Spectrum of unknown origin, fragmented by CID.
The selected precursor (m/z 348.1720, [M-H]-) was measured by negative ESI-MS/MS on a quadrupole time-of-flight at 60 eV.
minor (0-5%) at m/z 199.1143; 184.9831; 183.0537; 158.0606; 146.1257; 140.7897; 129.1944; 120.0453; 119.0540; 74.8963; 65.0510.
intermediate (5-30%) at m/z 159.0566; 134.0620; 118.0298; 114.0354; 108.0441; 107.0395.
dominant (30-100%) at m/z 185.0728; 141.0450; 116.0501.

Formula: C21H23N3O2
Smiles: COc1ccccc1N1CCC(NC(=O)c2cccc3cc[nH]c23)CC1
